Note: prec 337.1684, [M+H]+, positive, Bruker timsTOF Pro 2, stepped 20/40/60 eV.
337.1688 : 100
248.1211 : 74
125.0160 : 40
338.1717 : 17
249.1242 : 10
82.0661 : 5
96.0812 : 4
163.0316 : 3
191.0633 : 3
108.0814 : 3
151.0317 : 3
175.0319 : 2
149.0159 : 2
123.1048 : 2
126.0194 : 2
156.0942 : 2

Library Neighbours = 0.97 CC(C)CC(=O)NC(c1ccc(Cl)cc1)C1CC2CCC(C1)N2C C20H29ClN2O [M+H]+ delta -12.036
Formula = C18H25ClN2O2
Fragments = 248.1211 C15H19ClN+, 125.0160 C7H6Cl+, 82.0661 C5H8N+
Diagnostic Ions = 125.0160 = chlorobenzyl
Smiles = CC(O)C(=O)NC(c1ccc(Cl)cc1)C1CC2CCC(C1)N2C
